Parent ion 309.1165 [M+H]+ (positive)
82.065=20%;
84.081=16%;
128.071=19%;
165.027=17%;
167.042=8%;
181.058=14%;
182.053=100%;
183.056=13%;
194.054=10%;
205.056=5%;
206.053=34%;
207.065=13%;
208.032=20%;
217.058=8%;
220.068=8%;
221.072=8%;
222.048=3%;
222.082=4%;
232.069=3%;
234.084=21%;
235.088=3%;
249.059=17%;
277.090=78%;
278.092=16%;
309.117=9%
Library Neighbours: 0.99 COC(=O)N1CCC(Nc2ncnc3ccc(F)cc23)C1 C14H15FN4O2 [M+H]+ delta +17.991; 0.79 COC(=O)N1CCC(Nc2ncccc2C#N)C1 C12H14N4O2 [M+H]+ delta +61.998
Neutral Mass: 308.1085
Formula: C14H14F2N4O2
Precursor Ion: C14H15F2N4O2+
Smiles: COC(=O)N1CCC(Nc2ncnc3cc(F)c(F)cc23)C1
Instrument: Bruker timsTOF Pro 2
Collision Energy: 40 eV
Ccs: 164.0
